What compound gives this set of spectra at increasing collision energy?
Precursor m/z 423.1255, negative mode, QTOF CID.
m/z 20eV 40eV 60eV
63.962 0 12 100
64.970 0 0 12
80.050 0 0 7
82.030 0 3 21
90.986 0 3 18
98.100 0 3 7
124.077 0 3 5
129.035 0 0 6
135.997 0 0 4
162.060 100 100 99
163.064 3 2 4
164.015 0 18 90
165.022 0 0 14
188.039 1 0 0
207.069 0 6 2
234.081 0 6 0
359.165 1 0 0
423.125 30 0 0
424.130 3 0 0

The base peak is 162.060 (C6H12NO2S-) when the collision energy is low and 63.962 (O2S-) when it is high.
Q: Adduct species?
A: [M-H]-
Q: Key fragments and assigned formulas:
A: 162.060 C6H12NO2S-; 90.986 C2H3O2S-; 82.030 C4H4NO-; 64.970 HO2S-; 63.962 O2S-
Q: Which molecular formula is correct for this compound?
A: C19H25ClN4O3S
Q: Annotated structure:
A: c1nn(-c2ccc(Cl)cc2)c(C(C)C)c1NC(=O)N1CCS(=O)(=O)CC(C)C1
